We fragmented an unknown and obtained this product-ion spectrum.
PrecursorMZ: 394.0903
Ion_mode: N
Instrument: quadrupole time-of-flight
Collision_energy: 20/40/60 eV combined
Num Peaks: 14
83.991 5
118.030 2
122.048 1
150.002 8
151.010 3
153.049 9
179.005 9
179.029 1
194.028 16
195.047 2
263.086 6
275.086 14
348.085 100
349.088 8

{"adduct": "[M+HCOO]-", "formula": "C16H19N3O2S2", "groups": "urea, benzene ring, thiazole", "smiles": "CS(=O)c1ccc(CNC(=O)NC(c2nccs2)C2CC2)cc1"}
